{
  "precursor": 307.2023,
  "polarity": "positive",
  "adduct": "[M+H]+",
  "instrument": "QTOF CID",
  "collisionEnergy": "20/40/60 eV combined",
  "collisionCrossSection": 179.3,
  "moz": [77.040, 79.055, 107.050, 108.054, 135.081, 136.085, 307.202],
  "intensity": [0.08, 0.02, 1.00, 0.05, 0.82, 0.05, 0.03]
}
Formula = C17H26N2O3
Name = 2-{4-[(4-ethoxyphenyl)methyl]piperazin-1-yl}butanoic acid
Smiles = CCOc1ccc(CN2CCN(C(CC)C(=O)O)CC2)cc1
